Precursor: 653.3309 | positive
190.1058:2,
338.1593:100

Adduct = [2M+Na]+
Formula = C16H21N5O2
Precursor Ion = C32H42N10NaO4+
Fragments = 338.1593 C16H21N5NaO2+
Groups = amide, alcohol, benzene ring, pyrrolidine
Smiles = Cn1nc(C2CCCN2C(=O)C(CO)c2ccccc2)nc1N
Instrument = Bruker timsTOF Pro 2
Collision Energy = 40 eV
Ccs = 248.0
